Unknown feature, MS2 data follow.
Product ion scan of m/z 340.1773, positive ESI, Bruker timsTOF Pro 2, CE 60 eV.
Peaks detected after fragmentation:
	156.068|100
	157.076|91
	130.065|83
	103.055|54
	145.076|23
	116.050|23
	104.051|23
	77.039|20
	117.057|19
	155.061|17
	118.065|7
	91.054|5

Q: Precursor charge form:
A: [M+H]+
Q: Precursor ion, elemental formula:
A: C18H22N5O2+
Q: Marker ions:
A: 77.039 = phenyl
Q: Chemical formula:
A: C18H21N5O2
Q: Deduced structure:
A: Cn1cc(OC2COCC2NCc2nccn2-c2ccccc2)cn1
